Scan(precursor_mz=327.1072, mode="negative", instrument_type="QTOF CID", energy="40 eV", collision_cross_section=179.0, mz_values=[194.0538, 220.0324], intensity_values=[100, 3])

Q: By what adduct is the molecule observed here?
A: [M-H]-
Q: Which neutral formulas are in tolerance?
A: C12H12N10O2 (0.0 ppm), C17H14F2N4O (+2.8 ppm), C12H23ClFN2O3P (+7.9 ppm); 59 CHNOPSFCl formulas within 10 ppm
Q: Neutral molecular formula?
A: C17H14F2N4O
Q: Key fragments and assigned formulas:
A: 194.0538 C9H6F2N3-
Q: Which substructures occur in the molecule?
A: amide, benzene ring, pyridine, pyrazole, aryl fluoride
Q: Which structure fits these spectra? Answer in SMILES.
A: [nH]1nc(-c2cccc(F)c2F)cc1NC(=O)CCc1cccnc1
